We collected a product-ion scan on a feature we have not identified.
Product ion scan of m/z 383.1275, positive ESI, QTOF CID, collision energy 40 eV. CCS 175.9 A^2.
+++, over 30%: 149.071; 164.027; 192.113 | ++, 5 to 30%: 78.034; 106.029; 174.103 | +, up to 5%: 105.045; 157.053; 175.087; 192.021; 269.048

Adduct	[M+H]+
Formula	C20H19ClN4O2
Smiles	O=C(Cc1c[nH]c2ccc(Cl)cc12)N1CCN(C(=O)c2ccccn2)CC1
